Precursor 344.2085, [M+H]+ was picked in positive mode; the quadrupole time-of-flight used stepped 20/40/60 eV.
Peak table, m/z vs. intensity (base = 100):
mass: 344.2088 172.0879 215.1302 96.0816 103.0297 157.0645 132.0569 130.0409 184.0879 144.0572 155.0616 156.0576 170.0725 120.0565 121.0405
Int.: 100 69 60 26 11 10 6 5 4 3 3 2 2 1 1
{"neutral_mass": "343.2008", "precursor_ion": "C18H26N5O2+", "fragments": "215.1302 C12H15N4+, 172.0879 C10H10N3+, 132.0569 C7H6N3+, 103.0297 C6H3N2+, 96.0816 C6H10N+", "formula": "C18H25N5O2", "smiles": "CC1CN(C(=O)CN2CCC(CNc3ccc(C#N)cn3)C2)CCO1", "name": "6-[({1-[2-(2-methylmorpholin-4-yl)-2-oxoethyl]pyrrolidin-3-yl}methyl)amino]pyridine-3-carbonitrile"}
